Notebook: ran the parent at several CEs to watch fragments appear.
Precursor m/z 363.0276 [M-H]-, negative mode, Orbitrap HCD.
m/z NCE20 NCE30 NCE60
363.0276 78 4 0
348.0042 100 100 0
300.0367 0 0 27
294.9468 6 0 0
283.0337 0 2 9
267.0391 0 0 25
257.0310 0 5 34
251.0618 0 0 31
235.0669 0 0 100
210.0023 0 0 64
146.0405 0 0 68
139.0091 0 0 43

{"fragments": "348.0042 C15H9FN2O3S2-, 300.0367 C15H9FN2O2S-, 267.0391 C15H8FN2S-, 146.0405 C9H5FN-, 139.0091 C6H5NOS-", "formula": "C16H13FN2O3S2", "smiles": "C[S+]([O-])c1cccc(NS(=O)(=O)c2ccc(F)c3ncccc23)c1"}
